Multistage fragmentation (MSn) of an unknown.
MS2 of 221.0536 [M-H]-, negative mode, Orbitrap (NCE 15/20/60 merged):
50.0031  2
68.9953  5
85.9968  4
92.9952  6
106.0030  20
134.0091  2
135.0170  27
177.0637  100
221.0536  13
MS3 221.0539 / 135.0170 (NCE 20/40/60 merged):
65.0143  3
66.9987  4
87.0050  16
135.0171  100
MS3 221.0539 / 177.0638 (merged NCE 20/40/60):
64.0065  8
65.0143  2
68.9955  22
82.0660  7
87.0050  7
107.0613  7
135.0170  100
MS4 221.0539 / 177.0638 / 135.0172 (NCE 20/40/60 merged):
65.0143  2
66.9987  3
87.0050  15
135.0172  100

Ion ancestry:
C8H8F3N2O2-, minus C4H6O2 gives C4H2F3N2-
C8H8F3N2O2-, minus CO2 gives C7H8F3N2-, minus C3H6 gives C4H2F3N2-
Molecular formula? C8H9F3N2O2. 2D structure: CC(C)n1ncc(C(=O)O)c1C(F)(F)F.
